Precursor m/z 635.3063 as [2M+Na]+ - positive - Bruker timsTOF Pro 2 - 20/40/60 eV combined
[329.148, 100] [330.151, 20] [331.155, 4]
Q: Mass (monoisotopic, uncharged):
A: 306.1580
Q: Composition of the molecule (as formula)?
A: C16H22N2O4
Q: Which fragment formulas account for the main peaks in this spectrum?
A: 329.148 C16H22N2NaO4+
